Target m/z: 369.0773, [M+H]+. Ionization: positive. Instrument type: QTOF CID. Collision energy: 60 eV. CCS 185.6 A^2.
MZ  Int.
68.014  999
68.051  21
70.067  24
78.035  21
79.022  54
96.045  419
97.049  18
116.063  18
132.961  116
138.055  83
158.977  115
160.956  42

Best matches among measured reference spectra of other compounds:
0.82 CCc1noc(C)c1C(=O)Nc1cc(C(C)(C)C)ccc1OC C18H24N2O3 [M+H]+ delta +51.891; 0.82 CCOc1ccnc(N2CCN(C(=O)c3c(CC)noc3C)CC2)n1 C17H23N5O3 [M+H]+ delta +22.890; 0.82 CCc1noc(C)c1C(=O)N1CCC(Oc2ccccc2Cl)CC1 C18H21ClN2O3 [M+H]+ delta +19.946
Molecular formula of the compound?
C17H18Cl2N2O3
MS2 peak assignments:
160.956 C6H3Cl2O+; 158.977 C7H5Cl2+; 138.055 C7H8NO2+; 132.961 C5H3Cl2+; 96.045 C5H6NO+; 68.014 C3H2NO+
Marker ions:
70.067 = pyrrolinium (proline/pyrrolidine immonium)
functional_groups:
amide; benzene ring; pyrrolidine; aryl chloride
Structure, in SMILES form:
CCc1noc(C)c1C(=O)N1CCC(Oc2ccc(Cl)c(Cl)c2)C1
